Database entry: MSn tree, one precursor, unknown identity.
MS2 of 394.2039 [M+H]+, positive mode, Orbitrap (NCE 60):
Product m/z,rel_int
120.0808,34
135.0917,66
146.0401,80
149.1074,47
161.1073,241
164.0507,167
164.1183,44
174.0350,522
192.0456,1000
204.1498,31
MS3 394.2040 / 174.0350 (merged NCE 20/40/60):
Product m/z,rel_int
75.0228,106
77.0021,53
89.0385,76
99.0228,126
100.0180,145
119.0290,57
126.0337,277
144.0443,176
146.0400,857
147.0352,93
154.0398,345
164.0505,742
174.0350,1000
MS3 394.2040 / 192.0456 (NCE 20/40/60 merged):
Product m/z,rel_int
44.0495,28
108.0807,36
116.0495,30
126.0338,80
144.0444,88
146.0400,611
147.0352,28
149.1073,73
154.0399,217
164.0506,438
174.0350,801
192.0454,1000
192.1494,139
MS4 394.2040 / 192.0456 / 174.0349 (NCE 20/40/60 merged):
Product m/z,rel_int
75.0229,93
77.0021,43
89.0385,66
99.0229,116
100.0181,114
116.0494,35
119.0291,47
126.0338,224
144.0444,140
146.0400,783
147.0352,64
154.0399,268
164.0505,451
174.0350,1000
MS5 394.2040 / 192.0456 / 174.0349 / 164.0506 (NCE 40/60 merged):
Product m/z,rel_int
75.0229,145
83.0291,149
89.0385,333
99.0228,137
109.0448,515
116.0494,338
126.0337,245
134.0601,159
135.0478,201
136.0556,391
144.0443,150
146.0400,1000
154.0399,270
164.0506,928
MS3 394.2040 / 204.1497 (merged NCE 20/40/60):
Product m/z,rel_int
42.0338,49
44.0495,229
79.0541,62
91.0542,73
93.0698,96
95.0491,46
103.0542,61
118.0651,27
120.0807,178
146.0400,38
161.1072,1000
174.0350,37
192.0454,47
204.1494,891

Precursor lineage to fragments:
C22H25FN5O+, minus C12H20N4 gives C10H5FNO+
C22H25FN5O+, minus C9H19FN4 gives C13H6NO+, minus H2O gives C13H4N+
C22H25FN5O+, minus C10H7FN2O gives C12H18N3+
FORMULA	C22H24FN5O
SMILES	Cc1nc(C2CCN(C(=O)c3cc(F)cc4cccnc34)CC2)c2n1CCNC2
